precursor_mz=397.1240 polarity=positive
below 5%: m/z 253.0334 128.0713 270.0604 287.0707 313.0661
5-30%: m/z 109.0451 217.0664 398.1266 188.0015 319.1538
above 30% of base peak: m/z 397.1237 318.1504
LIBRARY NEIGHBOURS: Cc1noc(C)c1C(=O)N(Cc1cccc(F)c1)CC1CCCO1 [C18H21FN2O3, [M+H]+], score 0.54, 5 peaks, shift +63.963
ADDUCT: [M+H]+
CANDIDATE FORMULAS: C22H16N6S (+2.5 ppm), C18H21FN2O5S (+3.0 ppm), C14H25F4O4PS (+5.0 ppm), C17H29ClO4S2 (-7.2 ppm), C10H20ClF3N6O5 (+7.9 ppm); 175 CHNOPSFCl formulas within 10 ppm
FORMULA: C18H21FN2O5S
FRAGMENTS: 318.1504 C18H21FNO3+, 217.0664 C13H10FO2+, 109.0451 C7H6F+
SMILES: c1c(F)cccc1CN(CC1CCCO1)C(=O)c1cc(S(N)(=O)=O)oc1C
INSTRUMENT: Bruker timsTOF Pro 2
COLLISION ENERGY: 20 eV
CCS: 195.1
